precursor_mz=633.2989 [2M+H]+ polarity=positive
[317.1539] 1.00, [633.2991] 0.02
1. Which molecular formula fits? C14H24N2O4S
2. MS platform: Bruker timsTOF Pro 2
3. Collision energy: 20 eV
4. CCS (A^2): 235.1
